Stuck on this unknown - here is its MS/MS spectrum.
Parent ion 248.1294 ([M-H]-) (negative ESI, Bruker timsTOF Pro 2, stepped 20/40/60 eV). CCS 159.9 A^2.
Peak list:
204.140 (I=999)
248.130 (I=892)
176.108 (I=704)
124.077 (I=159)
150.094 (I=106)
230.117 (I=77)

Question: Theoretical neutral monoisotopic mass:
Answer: 249.1365
Question: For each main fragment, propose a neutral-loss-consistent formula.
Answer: 204.140 C13H18NO-; 176.108 C11H14NO-; 124.077 C7H10NO-
Question: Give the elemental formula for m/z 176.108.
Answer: C11H14NO-
Question: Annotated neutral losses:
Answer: CO2 (carbon dioxide) to 204.140
Question: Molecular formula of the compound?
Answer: C14H19NO3
Question: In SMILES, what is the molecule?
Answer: CC1(C(=O)NC2CC2C2CC2C(=O)O)CC=CC1
